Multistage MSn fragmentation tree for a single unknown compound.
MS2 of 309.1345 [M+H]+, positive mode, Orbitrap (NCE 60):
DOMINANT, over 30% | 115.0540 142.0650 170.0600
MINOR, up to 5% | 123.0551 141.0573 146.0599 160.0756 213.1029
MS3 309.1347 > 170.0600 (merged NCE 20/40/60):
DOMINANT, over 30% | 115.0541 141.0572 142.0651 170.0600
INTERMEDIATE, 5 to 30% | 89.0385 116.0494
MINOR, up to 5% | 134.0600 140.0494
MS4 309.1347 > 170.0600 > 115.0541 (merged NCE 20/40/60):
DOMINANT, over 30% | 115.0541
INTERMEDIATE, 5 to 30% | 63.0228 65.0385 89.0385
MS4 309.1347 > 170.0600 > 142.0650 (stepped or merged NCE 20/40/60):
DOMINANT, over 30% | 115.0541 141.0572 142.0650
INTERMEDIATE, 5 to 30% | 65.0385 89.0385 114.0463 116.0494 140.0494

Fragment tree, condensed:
C17H17N4O2+ -(C6H9N3O)-> C11H8NO+ -(C2HNO)-> C9H7+
C17H17N4O2+ -(C6H9N3O)-> C11H8NO+ -(CO)-> C10H8N+
Which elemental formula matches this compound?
C17H16N4O2
Any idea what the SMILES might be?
O=C(NCCn1ncccc1=O)c1ccc(-n2cccc2)cc1
